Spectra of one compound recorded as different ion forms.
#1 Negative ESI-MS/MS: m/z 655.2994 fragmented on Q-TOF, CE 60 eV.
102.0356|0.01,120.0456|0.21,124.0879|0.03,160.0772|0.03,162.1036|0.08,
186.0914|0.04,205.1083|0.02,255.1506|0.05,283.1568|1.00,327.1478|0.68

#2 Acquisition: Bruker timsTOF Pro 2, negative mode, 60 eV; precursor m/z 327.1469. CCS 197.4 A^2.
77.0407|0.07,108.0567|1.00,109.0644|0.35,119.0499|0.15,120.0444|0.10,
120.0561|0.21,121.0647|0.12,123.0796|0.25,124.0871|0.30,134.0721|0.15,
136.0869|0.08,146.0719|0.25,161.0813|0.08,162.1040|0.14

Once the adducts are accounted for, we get 328.1533 from 655.2994 as [2M-H]-; 328.1542 from 327.1469 as [M-H]-.
{"formula": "C17H20N4O3", "fragments": "from the [M-H]- precursor, 146.0719 C8H8N3-, 134.0721 C7H8N3-, 124.0871 C6H10N3-, 120.0561 C6H6N3-, 108.0567 C5H6N3-", "smiles": "CC(C)c1nc2n(n1)CC(NC(=O)c1cccc(C(=O)O)c1)CC2", "name": "3-{[2-(propan-2-yl)-5H,6H,7H,8H-[1,2,4]triazolo[1,5-a]pyridin-6-yl]carbamoyl}benzoic acid"}
